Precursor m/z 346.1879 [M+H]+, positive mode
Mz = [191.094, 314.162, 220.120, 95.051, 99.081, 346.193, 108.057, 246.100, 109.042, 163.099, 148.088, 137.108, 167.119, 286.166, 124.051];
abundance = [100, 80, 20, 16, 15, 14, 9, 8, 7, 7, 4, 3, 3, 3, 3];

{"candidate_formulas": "C17H23N5O3 (+1.5 ppm), C13H28FNO8 (+2.1 ppm), C15H28N3O4P (-3.2 ppm), C16H27NO7 (+5.4 ppm), C17H23F4N3 (-6.3 ppm); 37 CHNOPSFCl formulas within 10 ppm", "formula": "C17H23N5O3", "precursor_ion": "C17H24N5O3+", "smiles": "COC1(C(=O)N2CC(C)(c3nnc(-c4cn(C)cn4)o3)C2)CCCC1", "instrument": "Bruker timsTOF Pro 2", "collision_energy": "stepped 20/40/60 eV", "ccs": "180.6"}
